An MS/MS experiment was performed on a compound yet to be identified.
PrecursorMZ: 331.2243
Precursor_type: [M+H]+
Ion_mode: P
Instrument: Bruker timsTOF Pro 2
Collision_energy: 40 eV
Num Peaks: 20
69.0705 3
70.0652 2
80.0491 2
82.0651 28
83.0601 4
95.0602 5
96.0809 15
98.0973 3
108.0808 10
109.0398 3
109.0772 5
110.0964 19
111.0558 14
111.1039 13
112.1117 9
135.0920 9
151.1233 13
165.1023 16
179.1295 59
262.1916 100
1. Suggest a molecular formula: C17H26N6O
2. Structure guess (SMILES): Cn1nccc1C1OCCC1CN1CCC(Cn2ccnn2)CC1
